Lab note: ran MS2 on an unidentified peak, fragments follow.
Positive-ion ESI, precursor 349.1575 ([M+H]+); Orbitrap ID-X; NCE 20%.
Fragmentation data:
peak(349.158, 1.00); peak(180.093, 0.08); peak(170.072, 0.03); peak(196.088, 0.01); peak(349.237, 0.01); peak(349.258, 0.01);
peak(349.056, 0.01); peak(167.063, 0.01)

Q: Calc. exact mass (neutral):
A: 348.1510
Q: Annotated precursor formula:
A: C16H19F2N6O+
Q: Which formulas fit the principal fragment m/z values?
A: 180.093 C9H11FN3+
Q: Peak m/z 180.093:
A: C9H11FN3+
Q: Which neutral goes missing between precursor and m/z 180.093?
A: C7H8FN3O
Q: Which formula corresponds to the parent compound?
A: C16H18F2N6O
Q: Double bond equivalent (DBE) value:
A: 10
Q: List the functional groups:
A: piperazine; pyrimidine; aryl fluoride
Q: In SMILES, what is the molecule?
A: Cc1nc(N2CCN(c3ncnc(C4CC4)c3F)CC2)[nH]c(=O)c1F
